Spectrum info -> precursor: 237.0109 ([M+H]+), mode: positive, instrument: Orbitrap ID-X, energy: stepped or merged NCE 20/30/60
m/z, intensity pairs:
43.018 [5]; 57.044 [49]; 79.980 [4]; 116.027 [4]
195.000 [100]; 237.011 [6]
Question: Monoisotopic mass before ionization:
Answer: 236.0038
Question: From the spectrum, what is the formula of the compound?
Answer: C5H8N4O3S2
Question: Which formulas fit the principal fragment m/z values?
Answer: 195.000 C3H7N4O2S2+; 116.027 C3H6N3S+; 79.980 H2NO2S+; 43.018 C2H3O+
Question: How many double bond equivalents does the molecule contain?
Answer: 4
Question: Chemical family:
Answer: Thiadiazoles
Question: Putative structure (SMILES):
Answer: CC(=O)N=c1sc(S(N)(=O)=O)nn1C
Question: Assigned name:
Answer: methazolamide
